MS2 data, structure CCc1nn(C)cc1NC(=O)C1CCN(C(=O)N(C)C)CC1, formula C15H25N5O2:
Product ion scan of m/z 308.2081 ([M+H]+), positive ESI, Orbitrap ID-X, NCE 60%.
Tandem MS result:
DOMINANT (above 30% of base peak)	56.049 [C3H6N+]	67.054 [C5H7+]	72.044 [C3H6NO+]	84.080 [C5H10N+]	95.024	112.075 [C6H10NO+]	113.034	124.087 [C6H10N3+]
INTERMEDIATE (5-30%)	42.034 [C2H4N+]	55.054 [C4H7+]	68.049 [C4H6N+]	69.070 [C5H9+]	83.060 [C4H7N2+]	94.065 [C6H8N+]	96.080 [C6H10N+]	149.071 [C8H9N2O+]	152.082 [C7H10N3O+]	181.097 [C9H13N2O2+]	220.144 [C12H18N3O+]
MINOR (below 5%)	134.071 [C7H8N3+]
